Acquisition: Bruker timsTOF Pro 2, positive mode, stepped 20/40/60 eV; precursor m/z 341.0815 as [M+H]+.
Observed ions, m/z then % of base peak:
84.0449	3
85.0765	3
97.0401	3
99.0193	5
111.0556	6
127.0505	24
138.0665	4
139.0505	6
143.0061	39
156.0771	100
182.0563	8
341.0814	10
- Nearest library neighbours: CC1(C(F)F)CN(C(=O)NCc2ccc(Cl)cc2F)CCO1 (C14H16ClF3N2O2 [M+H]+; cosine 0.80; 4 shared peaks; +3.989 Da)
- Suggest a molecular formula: C14H14ClFN4O3
- Name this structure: N-[(2-chloro-6-fluorophenyl)methyl]-2,4-dioxo-1,3,7-triazaspiro[4.4]nonane-7-carboxamide
- Elucidated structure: O=C1NC(=O)C2(CCN(C(=O)NCc3c(F)cccc3Cl)C2)N1
